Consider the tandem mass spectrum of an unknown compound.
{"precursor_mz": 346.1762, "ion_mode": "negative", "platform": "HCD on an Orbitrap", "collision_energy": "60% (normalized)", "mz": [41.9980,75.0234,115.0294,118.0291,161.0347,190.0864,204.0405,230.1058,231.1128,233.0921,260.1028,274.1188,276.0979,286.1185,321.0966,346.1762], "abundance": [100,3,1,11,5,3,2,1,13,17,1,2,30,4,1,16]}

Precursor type [M-H]-; M(neutral) = 346.1762 + 1.0073 = 347.1835 Da.
Against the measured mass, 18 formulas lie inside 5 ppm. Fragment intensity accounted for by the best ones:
C16H27F2N3OS -2.3 ppm, 87%
C18H25N3O4 -3.0 ppm, 99%
C11H25N9O2S -4.9 ppm, 96%
Result: C18H25N3O4 (-3.0 ppm, RDBE 8). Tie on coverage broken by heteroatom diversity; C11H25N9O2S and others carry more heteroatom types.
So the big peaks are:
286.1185 C15H16N3O3-, loss of C3H8O
276.0979 C13H14N3O4-, loss of C5H10
233.0921 C12H13N2O3-, loss of C6H11NO
231.1128 C13H15N2O2-, loss of C5H9NO2
161.0347 C8H5N2O2-, loss of C10H19NO2
41.9980 CNO-, loss of C17H24N2O3; cyanate
Putative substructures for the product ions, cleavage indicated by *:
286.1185 *CNC(=O)c1ccc2c(=O)n(CCCCC)c(=O)[nH]c2c1
276.0979 *n1c(=O)[nH]c2cc(C(=O)NCCCOC)ccc2c1=O
233.0921 *CCCn1c(=O)[nH]c2cc(C(*)=O)ccc2c1=O
231.1128 *c1ccc2c(=O)n(CCCCC)c(=O)[nH]c2c1
Result: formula C18H25N3O4, SMILES CCCCCn1c(=O)[nH]c2cc(C(=O)NCCCOC)ccc2c1=O
